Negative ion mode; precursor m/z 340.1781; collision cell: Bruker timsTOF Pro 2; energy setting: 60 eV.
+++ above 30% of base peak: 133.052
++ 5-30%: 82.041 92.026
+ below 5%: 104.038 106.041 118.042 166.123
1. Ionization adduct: [M-H]-
2. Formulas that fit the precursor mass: C18H23N5O2 (+0.6 ppm), C14H28FNO7 (+1.2 ppm), C12H29Cl2N7 (-2.3 ppm), C10H27N7O4S (+2.5 ppm), C15H29F2NO3S (+5.1 ppm); 30 CHNOPSFCl formulas within 10 ppm
3. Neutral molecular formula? C18H23N5O2
4. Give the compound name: 1-cycloheptyl-5-oxo-N-{pyrazolo[1,5-a]pyrimidin-7-yl}pyrrolidine-3-carboxamide
5. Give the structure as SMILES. O=C(Nc1ccnc2ccnn12)C1CC(=O)N(C2CCCCCC2)C1
